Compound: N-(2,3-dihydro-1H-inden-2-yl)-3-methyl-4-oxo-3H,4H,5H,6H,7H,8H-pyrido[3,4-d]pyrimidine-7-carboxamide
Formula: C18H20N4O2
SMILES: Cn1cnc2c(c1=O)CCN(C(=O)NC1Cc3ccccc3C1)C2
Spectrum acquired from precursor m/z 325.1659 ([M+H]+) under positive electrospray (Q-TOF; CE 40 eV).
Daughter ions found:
149.072 = 100% C8H9N2O+
192.078 = 68% C9H10N3O2+
92.050 = 46%
117.071 = 37% C9H9+
137.072 = 33% C7H9N2O+
166.098 = 19% C8H12N3O+
108.045 = 15% C6H6NO+
115.055 = 9% C9H7+
80.050 = 7%
164.082 = 6% C8H10N3O+
109.077 = 5% C6H9N2+
125.071 = 4% C6H9N2O+
96.045 = 3% C5H6NO+
123.057 = 3% C6H7N2O+
91.054 = 3% C7H7+
151.051 = 3%
